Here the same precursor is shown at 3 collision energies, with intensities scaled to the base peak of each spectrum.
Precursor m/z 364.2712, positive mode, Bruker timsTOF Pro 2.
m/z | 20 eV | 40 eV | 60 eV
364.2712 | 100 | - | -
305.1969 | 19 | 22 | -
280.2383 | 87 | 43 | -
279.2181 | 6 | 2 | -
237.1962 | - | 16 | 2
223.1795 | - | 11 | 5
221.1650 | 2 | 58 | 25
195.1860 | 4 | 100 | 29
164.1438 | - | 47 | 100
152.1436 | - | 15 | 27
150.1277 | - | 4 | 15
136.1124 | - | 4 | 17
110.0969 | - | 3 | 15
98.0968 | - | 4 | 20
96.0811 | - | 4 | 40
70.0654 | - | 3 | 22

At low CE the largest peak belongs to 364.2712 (C19H34N5O2+); by high CE, 164.1438 (C11H18N+) is largest.
1. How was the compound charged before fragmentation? [M+H]+
2. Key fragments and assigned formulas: 305.1969 C16H25N4O2+, 280.2383 C16H30N3O+, 237.1962 C14H25N2O+, 223.1795 C13H23N2O+, 221.1650 C13H21N2O+, 195.1860 C12H23N2+, 164.1438 C11H18N+, 152.1436 C10H18N+
3. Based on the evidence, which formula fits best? C19H33N5O2
4. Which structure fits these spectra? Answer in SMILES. Cc1noc(CN2CCC(C3CCCCCN3C(=O)NC(C)C)CC2)n1
